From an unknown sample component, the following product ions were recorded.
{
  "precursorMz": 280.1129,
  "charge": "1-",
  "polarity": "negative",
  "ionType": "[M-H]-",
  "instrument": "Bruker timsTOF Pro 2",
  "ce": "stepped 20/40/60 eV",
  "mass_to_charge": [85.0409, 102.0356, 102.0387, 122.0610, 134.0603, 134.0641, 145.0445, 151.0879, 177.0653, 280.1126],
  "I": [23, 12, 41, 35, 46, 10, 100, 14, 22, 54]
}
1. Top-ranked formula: C13H19N3O2S
2. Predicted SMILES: Cc1cc(C)c(CNC(=O)N2CCSCC2)c(=O)[nH]1
